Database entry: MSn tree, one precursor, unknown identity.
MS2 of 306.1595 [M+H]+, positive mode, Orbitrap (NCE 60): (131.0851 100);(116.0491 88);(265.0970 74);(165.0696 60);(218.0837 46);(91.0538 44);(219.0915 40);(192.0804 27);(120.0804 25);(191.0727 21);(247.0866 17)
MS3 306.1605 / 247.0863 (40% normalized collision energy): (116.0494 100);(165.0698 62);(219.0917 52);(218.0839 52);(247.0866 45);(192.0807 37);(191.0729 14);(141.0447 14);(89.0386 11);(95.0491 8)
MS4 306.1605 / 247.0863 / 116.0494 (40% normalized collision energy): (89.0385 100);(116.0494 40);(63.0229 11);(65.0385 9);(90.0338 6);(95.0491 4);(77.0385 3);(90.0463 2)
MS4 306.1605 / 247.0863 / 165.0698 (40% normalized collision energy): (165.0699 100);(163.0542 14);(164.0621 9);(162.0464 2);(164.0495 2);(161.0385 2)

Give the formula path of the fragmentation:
C19H20N3O+, minus C3H9N gives C16H11N2O+
1. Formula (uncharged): C19H19N3O
2. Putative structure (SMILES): CCN(C)C(=O)c1cc(-c2ccccc2)n(-c2ccccc2)n1
